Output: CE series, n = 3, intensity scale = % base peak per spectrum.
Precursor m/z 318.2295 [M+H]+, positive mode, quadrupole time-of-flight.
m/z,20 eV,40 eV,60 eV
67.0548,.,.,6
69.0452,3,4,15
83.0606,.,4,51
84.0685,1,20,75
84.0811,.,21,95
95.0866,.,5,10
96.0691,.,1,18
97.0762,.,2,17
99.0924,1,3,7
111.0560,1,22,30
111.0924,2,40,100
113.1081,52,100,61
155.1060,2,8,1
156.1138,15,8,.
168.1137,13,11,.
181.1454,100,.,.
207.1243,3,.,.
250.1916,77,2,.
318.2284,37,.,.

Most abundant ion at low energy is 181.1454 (C9H17N4+); at high energy it is 111.0924 (C6H11N2+).
- Determine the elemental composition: C17H27N5O
- Top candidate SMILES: CCN1CCN(C(=O)NCCC2=CCCC2)CC1c1ncc[nH]1
